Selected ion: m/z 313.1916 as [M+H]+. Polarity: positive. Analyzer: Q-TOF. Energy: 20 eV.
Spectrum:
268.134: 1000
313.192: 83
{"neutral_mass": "312.1838", "precursor_ion": "C19H25N2O2+", "fragments": "268.134 C17H18NO2+", "formula": "C19H24N2O2", "smiles": "CN(C)CC1CCCCN1C(=O)c1cccc(-c2ccoc2)c1"}
